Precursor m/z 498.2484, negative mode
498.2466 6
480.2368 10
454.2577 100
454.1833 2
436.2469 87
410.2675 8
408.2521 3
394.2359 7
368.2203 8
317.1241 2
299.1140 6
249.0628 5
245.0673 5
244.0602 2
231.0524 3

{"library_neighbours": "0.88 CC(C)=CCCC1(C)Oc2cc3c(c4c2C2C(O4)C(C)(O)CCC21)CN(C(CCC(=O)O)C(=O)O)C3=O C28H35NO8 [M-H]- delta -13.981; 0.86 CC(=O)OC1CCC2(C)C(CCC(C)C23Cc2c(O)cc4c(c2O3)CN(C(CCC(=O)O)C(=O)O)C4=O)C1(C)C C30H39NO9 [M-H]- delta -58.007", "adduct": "[M-H]-", "formula": "C28H37NO7", "precursor_ion": "C28H36NO7-", "fragments": "480.2368 C28H34NO6-; 454.2577 C27H36NO5-; 436.2469 C27H34NO4-", "neutral_losses": "H2O (water) to 480.2368, CO2 (carbon dioxide) to 454.2577", "smiles": "CC(C)=CCCC(C)=CCCC(C)=CCc1c(O)cc2c(c1O)CN(C(CCC(=O)O)C(=O)O)C2=O", "instrument": "Orbitrap ID-X", "collision_energy": "NCE 30%"}
